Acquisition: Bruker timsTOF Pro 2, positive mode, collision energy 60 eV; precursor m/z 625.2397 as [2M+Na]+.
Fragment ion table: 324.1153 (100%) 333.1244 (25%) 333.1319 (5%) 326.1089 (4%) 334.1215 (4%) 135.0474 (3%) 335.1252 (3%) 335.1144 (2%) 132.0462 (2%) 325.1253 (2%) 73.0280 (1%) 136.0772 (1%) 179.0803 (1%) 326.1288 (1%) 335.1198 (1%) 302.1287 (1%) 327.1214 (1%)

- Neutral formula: C16H19N3OS
- What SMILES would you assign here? CC1CCN(C(=O)C(C)n2cccn2)c2ccccc2S1
